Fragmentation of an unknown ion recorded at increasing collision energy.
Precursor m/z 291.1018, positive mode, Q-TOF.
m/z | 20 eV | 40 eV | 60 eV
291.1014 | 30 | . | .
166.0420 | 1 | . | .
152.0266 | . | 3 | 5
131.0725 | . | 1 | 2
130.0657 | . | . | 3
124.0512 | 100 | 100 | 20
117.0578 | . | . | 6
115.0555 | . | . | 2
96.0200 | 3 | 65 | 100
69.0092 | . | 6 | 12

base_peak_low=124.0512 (C5H6N3O+); base_peak_high=96.0200 (C3H2N3O+)
ADDUCT: [M+H]+
FRAGMENTS: 124.0512 C5H6N3O+; 96.0200 C3H2N3O+
FORMULA: C14H15ClN4O
SMILES: CCn1ncc(C(=O)N2c3ccc(Cl)cc3CC2C)n1
NAME: 5-chloro-1-(2-ethyl-2H-1,2,3-triazole-4-carbonyl)-2-methyl-2,3-dihydro-1H-indole
